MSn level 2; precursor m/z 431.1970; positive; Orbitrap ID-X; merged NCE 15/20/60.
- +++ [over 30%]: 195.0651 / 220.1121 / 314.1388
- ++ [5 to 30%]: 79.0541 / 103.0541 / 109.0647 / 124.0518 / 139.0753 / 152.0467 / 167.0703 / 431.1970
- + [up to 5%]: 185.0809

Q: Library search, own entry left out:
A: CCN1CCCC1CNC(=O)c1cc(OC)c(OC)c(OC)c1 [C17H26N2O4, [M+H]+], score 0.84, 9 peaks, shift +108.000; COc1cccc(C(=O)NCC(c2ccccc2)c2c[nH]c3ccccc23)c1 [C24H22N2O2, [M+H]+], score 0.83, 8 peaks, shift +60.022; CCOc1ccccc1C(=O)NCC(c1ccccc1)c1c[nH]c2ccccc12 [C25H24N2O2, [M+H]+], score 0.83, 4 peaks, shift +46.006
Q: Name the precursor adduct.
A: [M+H]+
Q: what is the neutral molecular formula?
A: C26H26N2O4
Q: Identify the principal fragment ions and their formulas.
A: 314.1388 C18H20NO4+, 220.1121 C16H14N+, 195.0651 C10H11O4+, 152.0467 C8H8O3+, 139.0753 C8H11O2+, 124.0518 C7H8O2+, 103.0541 C8H7+, 79.0541 C6H7+
Q: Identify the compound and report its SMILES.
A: COc1cc(C(=O)NCC(c2ccccc2)c2c[nH]c3ccccc23)cc(OC)c1OC
